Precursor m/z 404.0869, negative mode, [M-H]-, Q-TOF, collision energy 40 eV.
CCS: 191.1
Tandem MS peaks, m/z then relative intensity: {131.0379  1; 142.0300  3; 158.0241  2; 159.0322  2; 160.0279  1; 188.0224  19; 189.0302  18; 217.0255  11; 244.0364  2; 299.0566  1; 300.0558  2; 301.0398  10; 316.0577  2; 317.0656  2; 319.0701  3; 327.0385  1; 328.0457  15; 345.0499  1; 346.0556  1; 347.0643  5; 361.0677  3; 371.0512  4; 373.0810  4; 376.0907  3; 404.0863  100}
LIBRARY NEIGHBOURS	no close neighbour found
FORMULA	C19H14F3N3O4
SMILES	CN(Cc1cccc(C(F)(F)F)c1)C(=O)c1cc(=O)[nH]c2ccc([N+](=O)[O-])cc12
